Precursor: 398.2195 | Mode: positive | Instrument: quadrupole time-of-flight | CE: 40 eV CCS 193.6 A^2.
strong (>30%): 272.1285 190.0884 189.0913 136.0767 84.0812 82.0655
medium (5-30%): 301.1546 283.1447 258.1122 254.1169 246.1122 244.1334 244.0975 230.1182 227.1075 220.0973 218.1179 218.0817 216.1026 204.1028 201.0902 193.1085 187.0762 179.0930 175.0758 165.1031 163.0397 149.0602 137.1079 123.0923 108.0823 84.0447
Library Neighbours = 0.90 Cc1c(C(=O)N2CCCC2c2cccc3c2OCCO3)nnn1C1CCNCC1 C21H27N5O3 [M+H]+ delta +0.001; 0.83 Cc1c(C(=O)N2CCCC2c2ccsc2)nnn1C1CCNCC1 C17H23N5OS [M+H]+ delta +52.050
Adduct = [M+H]+
Neutral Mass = 397.2114
Candidate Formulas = C18H34ClF2N3S (-2.0 ppm), C19H32N3O4P (-2.1 ppm), C21H27N5O3 (+2.1 ppm), C19H29F2N5S (+2.6 ppm), C12H32N9O2PS (-3.8 ppm); 55 CHNOPSFCl formulas within 10 ppm
Formula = C21H27N5O3
Precursor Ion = C21H28N5O3+
Smiles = C(=O)(c1nnn(C2CCNCC2)c1C)N1CCCC1c1ccc2c(c1)OCCO2
